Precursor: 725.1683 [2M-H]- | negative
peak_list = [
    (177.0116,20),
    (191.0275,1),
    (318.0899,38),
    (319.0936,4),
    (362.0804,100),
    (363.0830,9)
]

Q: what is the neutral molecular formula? C18H18ClNO5. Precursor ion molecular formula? C36H35Cl2N2O10-. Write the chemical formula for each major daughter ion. 362.0804 C18H17ClNO5-; 318.0899 C17H17ClNO3-; 177.0116 C10H6ClO-. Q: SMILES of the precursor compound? C1CC(N(CC(=O)O)C(=O)c2ccc(-c3ccccc3Cl)o2)CCO1. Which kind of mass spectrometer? Bruker timsTOF Pro 2. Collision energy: 40 eV. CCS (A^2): 253.4.
